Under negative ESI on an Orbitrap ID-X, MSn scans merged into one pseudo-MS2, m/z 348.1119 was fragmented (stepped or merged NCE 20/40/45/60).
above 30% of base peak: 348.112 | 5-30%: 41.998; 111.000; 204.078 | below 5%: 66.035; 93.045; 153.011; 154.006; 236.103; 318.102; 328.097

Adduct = [M-H]-
Formula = C17H20ClN3O3
Smiles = COCCn1cc(C2OCCC2NC(=O)c2ccc(Cl)cc2)cn1
